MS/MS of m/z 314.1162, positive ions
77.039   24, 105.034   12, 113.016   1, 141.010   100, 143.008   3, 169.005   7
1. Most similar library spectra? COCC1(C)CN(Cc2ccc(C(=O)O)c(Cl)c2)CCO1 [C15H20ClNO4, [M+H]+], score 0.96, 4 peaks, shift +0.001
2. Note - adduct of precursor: [M+H]+
3. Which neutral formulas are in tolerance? C8H20ClN7O2S (+0.5 ppm), C16H16ClN5 (-1.6 ppm), C15H20ClNO4 (+2.7 ppm), C13H22ClF2NOS (+3.4 ppm), C12H22F2NO2PS (+3.9 ppm); 44 CHNOPSFCl formulas within 10 ppm
4. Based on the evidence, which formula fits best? C15H20ClNO4
5. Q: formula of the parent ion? C15H21ClNO4+
6. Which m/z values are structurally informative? 105.034 = benzoyl, 77.039 = phenyl
7. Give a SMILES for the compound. CCOCC1CN(Cc2ccc(C(=O)O)c(Cl)c2)CCO1
8. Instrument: Bruker timsTOF Pro 2
9. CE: 60 eV
10. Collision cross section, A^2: 179.0
